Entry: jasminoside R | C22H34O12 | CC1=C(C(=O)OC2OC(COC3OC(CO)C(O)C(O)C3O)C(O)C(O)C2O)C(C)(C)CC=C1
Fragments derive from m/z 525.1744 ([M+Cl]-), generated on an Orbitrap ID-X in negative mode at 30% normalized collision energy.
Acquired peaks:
<x>71.0138 89.0245 93.0348 101.0246 165.0921 179.0556 191.1075 297.1482 323.0975 359.0735</x>
<intensity>4 7 3 4 100 5 12 58 7 10</intensity>
